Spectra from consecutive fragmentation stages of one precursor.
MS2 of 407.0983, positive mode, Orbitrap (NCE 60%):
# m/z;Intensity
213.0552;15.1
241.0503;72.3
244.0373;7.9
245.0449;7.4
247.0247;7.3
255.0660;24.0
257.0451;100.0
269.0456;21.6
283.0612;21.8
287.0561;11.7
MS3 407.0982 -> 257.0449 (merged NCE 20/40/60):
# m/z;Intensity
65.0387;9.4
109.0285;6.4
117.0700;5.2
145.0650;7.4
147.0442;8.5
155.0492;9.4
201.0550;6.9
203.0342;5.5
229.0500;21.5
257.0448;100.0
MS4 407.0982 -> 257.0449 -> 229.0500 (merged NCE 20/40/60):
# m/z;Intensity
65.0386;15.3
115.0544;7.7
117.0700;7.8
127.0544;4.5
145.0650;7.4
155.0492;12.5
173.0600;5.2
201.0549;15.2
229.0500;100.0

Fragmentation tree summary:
C19H19O10+ -(C5H10O5)-> C14H9O5+ -(CO)-> C13H9O4+
Q: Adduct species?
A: [M+H]+
Q: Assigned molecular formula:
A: C19H18O10
Q: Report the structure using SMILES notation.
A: O=c1c2cc(O)ccc2oc2c(C3OC(CO)C(O)C(O)C3O)c(O)cc(O)c12
Q: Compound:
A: Lancerin
